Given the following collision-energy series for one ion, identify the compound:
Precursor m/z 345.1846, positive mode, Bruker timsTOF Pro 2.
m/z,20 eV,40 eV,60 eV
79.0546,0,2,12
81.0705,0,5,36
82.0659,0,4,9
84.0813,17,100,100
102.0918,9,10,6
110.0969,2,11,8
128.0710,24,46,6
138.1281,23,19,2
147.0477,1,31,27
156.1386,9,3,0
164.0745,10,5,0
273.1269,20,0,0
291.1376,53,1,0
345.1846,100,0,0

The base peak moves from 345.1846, C16H29N2O4S+, at the lowest energy to 84.0813, C5H10N+, at the highest.
So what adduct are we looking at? [M+H]+. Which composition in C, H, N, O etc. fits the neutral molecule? C16H28N2O4S. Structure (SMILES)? O=C(NCC1CCCS(=O)(=O)C1)N1CCC(OCC2CC2)CC1. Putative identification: 4-(cyclopropylmethoxy)-N-[(1,1-dioxo-1lambda6-thian-3-yl)methyl]piperidine-1-carboxamide.
